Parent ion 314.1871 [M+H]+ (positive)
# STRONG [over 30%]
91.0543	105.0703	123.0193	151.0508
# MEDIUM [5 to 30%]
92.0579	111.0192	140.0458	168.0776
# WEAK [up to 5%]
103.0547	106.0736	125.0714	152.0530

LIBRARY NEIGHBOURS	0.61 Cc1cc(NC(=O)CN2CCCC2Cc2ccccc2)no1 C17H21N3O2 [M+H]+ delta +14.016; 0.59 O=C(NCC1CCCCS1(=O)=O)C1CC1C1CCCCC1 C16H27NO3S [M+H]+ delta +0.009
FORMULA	C18H23N3O2
FRAGMENTS	123.0193 C5H3N2O2+; 105.0703 C8H9+; 91.0543 C7H7+
DIAGNOSTIC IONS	91.0543 = benzyl/tropylium
SMILES	CC(C)CC(NC(=O)c1cnn2c1OCCC2)c1ccccc1
NAME	N-(3-methyl-1-phenylbutyl)-5H,6H,7H-pyrazolo[3,2-b][1,3]oxazine-3-carboxamide
INSTRUMENT	Bruker timsTOF Pro 2
COLLISION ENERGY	40 eV
CCS	178.8
